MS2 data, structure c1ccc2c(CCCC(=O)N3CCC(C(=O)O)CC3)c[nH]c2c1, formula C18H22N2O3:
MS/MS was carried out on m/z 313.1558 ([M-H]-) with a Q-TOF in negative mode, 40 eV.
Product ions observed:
Ion m/z: 116.0510 126.0926 128.0719 129.0592 130.0628 142.0658 156.0794 184.0763 201.1005 269.1598 269.1679 313.1567
intensity: 0.26 0.03 1.00 0.03 0.04 0.06 0.06 0.14 0.05 0.07 0.17 0.07
ion: [C8H6N-] [C7H12NO-] [C6H10NO2-] [C9H7N-] - [C10H8N-] [C8H12O3-] [C12H10NO-] - - [C17H21N2O-] [C18H21N2O3-]
Ion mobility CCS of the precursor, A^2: 181.5
